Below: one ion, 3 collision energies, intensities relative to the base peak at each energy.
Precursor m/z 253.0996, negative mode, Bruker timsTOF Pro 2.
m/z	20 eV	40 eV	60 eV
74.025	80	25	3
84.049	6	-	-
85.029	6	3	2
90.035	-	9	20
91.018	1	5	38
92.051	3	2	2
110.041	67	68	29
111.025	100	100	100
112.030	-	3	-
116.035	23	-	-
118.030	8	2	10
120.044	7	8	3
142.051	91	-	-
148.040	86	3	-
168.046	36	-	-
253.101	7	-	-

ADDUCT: [M-H]-
FRAGMENTS: 148.040 C8H6NO2-, 142.051 C6H8NO3-, 111.025 C6H4FO-, 91.018 C6H3O-, 90.035 C6H4N-, 74.025 C2H4NO2-
FORMULA: C12H15FN2O3
SMILES: CC(CC(N)=O)NC(=O)COc1ccccc1F
NAME: 3-[2-(2-fluorophenoxy)acetamido]butanamide
